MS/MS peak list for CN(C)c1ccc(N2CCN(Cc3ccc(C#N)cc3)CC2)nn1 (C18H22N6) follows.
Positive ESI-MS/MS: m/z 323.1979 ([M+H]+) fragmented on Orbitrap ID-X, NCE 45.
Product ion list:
Peak m/z    norm. int.
=======================
109.0630    19
116.0490    22
122.0707    37
124.0864    24
138.0895    22
151.0973    32
165.1130    100
323.1977    34
